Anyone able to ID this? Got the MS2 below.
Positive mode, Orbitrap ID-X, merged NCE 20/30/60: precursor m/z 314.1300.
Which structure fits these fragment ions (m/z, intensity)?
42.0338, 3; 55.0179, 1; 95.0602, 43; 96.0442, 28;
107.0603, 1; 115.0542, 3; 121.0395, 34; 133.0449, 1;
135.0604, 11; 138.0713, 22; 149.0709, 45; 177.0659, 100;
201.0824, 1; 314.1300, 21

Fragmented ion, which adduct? [M+H]+. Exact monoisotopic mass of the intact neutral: 313.1227. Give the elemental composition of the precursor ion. C17H17FN3O2+. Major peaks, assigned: 177.0659 C9H9N2O2+, 149.0709 C8H9N2O+, 138.0713 C8H9FN+, 135.0604 C9H8F+, 121.0395 C6H5N2O+, 96.0442 C5H6NO+, 95.0602 C5H7N2+, 42.0338 C2H4N+. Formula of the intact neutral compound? C17H16FN3O2. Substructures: amide, lactam, benzene ring, pyridine, aryl fluoride. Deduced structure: CN1C(=O)CC(C(=O)Nc2ccncc2)C1c1ccc(F)cc1.
